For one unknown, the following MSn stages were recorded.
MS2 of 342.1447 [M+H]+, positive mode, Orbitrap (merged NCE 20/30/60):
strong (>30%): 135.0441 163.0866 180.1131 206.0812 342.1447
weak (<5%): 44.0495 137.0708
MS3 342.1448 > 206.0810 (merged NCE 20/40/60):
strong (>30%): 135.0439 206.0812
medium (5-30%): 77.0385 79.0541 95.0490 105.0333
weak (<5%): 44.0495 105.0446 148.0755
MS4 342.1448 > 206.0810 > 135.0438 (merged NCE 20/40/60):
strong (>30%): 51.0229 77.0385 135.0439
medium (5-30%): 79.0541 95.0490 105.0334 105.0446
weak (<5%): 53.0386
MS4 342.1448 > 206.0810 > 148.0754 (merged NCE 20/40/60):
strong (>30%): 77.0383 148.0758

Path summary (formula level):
C18H20N3O4+ -(C7H8N2O)-> C11H12NO3+ -(C3H5NO)-> C8H7O2+
C18H20N3O4+ -(C7H8N2O)-> C11H12NO3+ -(C2H2O2)-> C9H10NO+
Neutral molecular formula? C18H19N3O4
Propose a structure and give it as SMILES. O=C(Cc1ccc2c(c1)OCO2)NCCn1nc2c(cc1=O)CCC2
